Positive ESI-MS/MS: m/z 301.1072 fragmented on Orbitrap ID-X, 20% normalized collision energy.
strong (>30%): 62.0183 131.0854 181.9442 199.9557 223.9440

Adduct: [M+H-H2O]+. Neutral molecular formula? C17H18O6. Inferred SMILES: O=c1cc(CCc2ccccc2)oc2c1C(O)C(O)C(O)C2O. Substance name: Agarotetrol. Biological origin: Aquilaria sinensis, Aquilaria malaccensis.
